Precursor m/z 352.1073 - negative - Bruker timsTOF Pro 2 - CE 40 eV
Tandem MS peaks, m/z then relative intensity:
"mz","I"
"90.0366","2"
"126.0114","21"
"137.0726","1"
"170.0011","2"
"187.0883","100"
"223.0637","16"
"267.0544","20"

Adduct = [M-H]-
Candidate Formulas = C16H20ClN3O4 (+1.0 ppm), C14H25ClFN3S2 (-4.7 ppm), C17H21ClFN3S (+4.8 ppm), C14H17ClFN7O (-6.1 ppm); 82 CHNOPSFCl formulas within 10 ppm
Formula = C16H20ClN3O4
Smiles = CC(C)NC(=O)N1CCCC1C(=O)Nc1ccc(Cl)c(C(=O)O)c1
